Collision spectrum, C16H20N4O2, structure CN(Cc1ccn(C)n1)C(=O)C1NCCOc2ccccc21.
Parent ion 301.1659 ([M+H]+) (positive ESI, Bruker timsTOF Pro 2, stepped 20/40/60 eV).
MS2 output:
low (<5%):
91.0553 [C7H7+],103.0552 [C8H7+],120.0456 [C7H6NO+],121.0665 [C8H9O+],301.1672 [C16H21N4O2+]
mid (5-30%):
95.0614 [C5H7N2+],126.1034 [C6H12N3+],131.0510 [C9H7O+]
high (>30%):
148.0766 [C9H10NO+]
CCS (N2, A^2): 169.1
